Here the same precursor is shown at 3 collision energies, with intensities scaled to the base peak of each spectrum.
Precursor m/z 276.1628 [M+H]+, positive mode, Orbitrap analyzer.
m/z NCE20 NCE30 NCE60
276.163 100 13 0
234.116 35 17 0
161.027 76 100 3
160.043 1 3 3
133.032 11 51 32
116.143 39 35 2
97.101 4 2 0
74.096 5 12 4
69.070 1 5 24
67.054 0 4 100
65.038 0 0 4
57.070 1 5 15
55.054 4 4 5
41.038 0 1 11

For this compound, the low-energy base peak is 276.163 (C13H26NO3S+) and the high-energy base peak is 67.054 (C5H7+).
- Which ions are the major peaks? 234.116 C10H20NO3S+, 161.027 C6H9O3S+, 133.032 C5H9O2S+, 116.143 C7H18N+, 74.096 C4H12N+, 69.070 C5H9+, 67.054 C5H7+, 57.070 C4H9+
- Anyone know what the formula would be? C13H25NO3S
- Assigned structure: CC(C)CN(C(=O)C1CCS(=O)(=O)CC1)C(C)C
